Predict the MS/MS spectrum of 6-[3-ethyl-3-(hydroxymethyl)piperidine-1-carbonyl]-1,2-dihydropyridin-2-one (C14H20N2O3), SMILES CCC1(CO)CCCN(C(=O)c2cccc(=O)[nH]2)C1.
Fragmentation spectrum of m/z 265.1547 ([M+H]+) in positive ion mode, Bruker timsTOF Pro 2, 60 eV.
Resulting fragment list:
{"moz": [94.0293,110.0969,96.0809,126.1290,82.0657,66.0342,79.0549,112.0400,84.0810],
 "rel": [999,90,80,54,53,47,24,22,21],
 "annotation": ["C5H4NO+","C7H12N+","C6H10N+","C8H16N+","C5H8N+","C4H4N+","C6H7+","","C5H10N+"]}
Collision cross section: 159.3
